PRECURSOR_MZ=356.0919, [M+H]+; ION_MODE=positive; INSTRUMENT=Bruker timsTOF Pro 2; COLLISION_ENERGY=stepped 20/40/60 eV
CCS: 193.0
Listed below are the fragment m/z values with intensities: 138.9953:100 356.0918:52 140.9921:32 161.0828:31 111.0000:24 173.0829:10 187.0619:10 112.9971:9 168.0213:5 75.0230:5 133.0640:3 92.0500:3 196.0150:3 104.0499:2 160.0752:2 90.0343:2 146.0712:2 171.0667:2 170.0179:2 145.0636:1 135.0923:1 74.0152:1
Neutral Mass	355.0836
Precursor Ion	C17H15ClN5O2+
Formula	C17H14ClN5O2
Groups	amide; benzene ring; aryl chloride
Smiles	O=C(CNC(=O)c1ccccc1Cl)Nc1cccc(-n2cnnc2)c1
